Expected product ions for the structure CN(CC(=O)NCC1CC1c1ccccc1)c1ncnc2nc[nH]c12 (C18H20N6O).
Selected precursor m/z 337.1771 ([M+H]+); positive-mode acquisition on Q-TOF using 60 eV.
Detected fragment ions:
91.0548 44 C7H7+
94.0402 20
108.0562 17
115.0547 13 C9H7+
116.0622 13 C9H8+
118.0407 17
119.0363 21 C5H3N4+
121.0515 34 C5H5N4+
128.0625 5 C10H8+
129.0703 8 C10H9+
131.0863 6 C10H11+
134.0594 20
135.0670 75
148.0624 56 C6H6N5+
150.0776 7 C6H8N5+
162.0780 100 C7H8N5+
Ion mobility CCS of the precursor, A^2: 174.8
